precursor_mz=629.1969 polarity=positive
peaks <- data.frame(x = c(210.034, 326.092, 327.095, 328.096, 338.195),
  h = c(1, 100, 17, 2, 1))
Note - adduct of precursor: [2M+Na]+. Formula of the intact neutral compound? C15H17N3O2S. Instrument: Bruker timsTOF Pro 2. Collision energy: stepped 20/40/60 eV. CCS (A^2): 250.5.
